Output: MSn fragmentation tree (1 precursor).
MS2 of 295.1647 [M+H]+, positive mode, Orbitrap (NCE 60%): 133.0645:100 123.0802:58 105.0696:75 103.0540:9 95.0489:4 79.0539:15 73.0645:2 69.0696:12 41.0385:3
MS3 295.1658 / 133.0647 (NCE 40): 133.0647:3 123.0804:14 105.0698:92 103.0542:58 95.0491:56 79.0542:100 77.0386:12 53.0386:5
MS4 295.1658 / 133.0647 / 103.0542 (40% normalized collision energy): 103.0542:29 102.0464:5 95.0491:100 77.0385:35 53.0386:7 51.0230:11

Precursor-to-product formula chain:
C15H23N2O4+, minus C6H14N2O3 gives C9H9O+, minus CH2O gives C8H7+
{"formula": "C15H22N2O4", "smiles": "Cc1cc(C)cc(C(=O)NOCCCCCC(=O)NO)c1"}
